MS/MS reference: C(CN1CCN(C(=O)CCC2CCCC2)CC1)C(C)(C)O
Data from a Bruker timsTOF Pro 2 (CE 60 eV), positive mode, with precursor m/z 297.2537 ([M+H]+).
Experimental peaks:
mz = 69.070, height = 3, annotation = C5H9+
mz = 70.066, height = 37, annotation = C4H8N+
mz = 77.039, height = 24, annotation = C6H5+
mz = 79.055, height = 100, annotation = C6H7+
mz = 81.070, height = 23, annotation = C6H9+
mz = 83.061, height = 3, annotation = C4H7N2+
mz = 84.069, height = 15, annotation = C4H8N2+
mz = 91.055, height = 20, annotation = C7H7+
mz = 97.101, height = 3, annotation = C7H13+
mz = 99.093, height = 62, annotation = C5H11N2+
mz = 105.071, height = 7, annotation = C8H9+
mz = 107.086, height = 12, annotation = C8H11+
mz = 168.138, height = 4, annotation = C10H18NO+
mz = 194.154, height = 6, annotation = C12H20NO+
